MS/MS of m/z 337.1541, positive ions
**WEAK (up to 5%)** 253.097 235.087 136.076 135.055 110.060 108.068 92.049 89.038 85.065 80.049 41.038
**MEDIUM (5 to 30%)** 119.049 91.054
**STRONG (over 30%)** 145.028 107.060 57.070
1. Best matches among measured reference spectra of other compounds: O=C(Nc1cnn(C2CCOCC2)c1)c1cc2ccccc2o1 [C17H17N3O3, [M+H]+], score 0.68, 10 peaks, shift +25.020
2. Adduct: [M+H]+
3. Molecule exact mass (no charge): 336.1474
4. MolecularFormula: C20H20N2O3
5. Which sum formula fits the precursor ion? C20H21N2O3+
6. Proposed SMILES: CC(C)CC(=O)Nc1ccc(NC(=O)c2cc3ccccc3o2)cc1
7. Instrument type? Orbitrap ID-X
8. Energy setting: 60% (normalized)
